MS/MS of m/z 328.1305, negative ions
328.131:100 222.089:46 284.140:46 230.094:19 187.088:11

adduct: [M-H]-
neutral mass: 329.1376
candidate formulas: C17H19N3O4 (+0.7 ppm), C10H24N3O7P (+7.9 ppm), C15H18F3N3O2 (+8.1 ppm), C9H20FN5O7 (+9.4 ppm), C13H29ClNO2PS (+9.9 ppm); 48 CHNOPSFCl formulas within 10 ppm
formula: C17H19N3O4
smiles: COc1ccc(Cn2cc(C(=O)N3CCC(C(=O)O)C3)cn2)cc1
instrument: Bruker timsTOF Pro 2
collision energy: 20 eV
ccs: 177.6
